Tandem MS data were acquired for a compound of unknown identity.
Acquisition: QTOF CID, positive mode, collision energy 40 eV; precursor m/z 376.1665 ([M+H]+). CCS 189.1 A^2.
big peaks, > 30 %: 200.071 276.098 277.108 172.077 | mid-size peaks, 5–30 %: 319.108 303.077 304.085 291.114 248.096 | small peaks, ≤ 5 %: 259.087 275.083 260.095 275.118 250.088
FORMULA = C22H21N3O3
SMILES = COc1ccc2nc(C)c(C(=O)Nc3cccc(C(=O)NC4CC4)c3)cc2c1
